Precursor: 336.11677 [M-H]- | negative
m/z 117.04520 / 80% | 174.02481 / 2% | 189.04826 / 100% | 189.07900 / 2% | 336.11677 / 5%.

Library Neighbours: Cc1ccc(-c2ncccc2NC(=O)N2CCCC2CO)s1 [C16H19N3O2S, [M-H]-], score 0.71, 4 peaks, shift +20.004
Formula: C19H19N3OS
Smiles: Cc1cccc(NC(=O)Cc2csc(Nc3ccccc3)n2)c1C
Instrument: Orbitrap ID-X
Collision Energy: stepped or merged NCE 15/20/60
